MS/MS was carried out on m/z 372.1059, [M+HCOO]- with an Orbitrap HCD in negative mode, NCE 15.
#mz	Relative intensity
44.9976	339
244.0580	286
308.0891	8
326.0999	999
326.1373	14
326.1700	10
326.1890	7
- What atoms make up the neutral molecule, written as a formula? C16H16F3NO3
- Write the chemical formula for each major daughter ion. 326.0999 C16H15F3NO3-, 244.0580 C14H8F2NO-
- From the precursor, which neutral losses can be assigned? CH2O2 (formic acid from the adduct) to 326.0999
- Functional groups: amide; alcohol; benzene ring; furan; trifluoromethyl
- Structure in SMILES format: C(=O)(NCC(C)(O)Cc1ccco1)c1ccccc1C(F)(F)F
